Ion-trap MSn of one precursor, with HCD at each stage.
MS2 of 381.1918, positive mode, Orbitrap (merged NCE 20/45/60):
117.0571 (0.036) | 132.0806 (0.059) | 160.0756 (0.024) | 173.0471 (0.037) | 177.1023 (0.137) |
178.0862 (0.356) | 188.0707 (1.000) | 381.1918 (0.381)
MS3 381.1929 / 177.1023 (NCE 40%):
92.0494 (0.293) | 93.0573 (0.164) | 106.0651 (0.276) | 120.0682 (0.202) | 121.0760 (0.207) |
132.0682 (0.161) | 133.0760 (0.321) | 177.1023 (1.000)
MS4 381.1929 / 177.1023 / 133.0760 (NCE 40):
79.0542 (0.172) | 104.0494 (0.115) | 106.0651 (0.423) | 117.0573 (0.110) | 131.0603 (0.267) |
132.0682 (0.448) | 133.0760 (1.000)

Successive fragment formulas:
C21H25N4O3+, minus C11H12N2O2 gives C10H13N2O+, minus C2H4O gives C8H9N2+
- Determine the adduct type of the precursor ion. [M+H]+
- Identify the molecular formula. C21H24N4O3
- Annotated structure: CC1(C)C(=O)Nc2cc(C(=O)NCc3cccc(N4CCOCC4)n3)ccc21
